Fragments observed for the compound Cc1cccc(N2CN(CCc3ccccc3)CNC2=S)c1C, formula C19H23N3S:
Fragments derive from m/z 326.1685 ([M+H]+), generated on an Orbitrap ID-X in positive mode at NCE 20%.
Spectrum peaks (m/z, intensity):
105.0696|6% = C8H9+;134.0961|100% = C9H12N+;
164.0527|4% = C9H10NS+;193.0794|51% = C10H13N2S+;
326.1694|3% = C19H24N3S+
